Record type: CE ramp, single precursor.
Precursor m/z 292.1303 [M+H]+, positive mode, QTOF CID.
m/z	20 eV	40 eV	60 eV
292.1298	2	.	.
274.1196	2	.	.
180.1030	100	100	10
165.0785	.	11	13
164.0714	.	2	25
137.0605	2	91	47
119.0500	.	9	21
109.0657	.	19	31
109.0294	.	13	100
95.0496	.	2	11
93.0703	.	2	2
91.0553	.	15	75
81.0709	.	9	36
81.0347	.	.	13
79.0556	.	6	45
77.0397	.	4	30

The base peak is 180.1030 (C10H14NO2+) when the collision energy is low and 109.0294 (C6H5O2+) when it is high.
Elemental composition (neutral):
C14H17N3O4
Structure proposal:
CC(C)c1ccoc1C(=O)NCCn1cnc(C(=O)O)c1
